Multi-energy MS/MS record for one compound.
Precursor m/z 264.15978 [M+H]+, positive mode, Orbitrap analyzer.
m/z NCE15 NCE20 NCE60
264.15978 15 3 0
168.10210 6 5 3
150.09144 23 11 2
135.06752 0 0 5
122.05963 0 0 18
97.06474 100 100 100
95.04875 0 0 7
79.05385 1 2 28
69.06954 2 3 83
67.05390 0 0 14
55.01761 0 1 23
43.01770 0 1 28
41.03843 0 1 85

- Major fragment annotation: 150.09144 C9H12NO+, 122.05963 C7H8NO+, 97.06474 C6H9O+, 79.05385 C6H7+, 69.06954 C5H9+, 67.05390 C5H7+, 55.01761 C3H3O+, 43.01770 C2H3O+
- Based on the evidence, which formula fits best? C15H21NO3
- Structure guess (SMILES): c1(OC)cc(CCO)ccc1NC(=O)C1CC1(C)C
